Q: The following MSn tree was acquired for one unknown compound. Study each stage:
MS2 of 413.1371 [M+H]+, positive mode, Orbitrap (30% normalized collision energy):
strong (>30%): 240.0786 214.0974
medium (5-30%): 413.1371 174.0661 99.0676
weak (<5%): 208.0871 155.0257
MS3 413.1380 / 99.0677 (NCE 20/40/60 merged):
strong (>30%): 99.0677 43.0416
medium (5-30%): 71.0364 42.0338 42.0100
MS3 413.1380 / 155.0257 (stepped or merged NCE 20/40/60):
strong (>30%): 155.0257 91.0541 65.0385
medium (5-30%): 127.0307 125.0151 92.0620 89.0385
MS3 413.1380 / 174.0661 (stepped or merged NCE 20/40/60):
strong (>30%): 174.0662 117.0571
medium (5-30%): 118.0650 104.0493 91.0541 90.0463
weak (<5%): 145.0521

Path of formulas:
C21H22ClN4O3+, minus C16H13ClN3O2 gives C5H9NO+
C21H22ClN4O3+, minus C13H14N4O2 gives C8H8ClO+
C21H22ClN4O3+, minus C12H14ClNO2 gives C9H8N3O+
Formula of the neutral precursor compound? C21H21ClN4O3. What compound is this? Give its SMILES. Cc1cc(OCC(=O)NCCCn2nc(-c3ccncc3)ccc2=O)ccc1Cl.
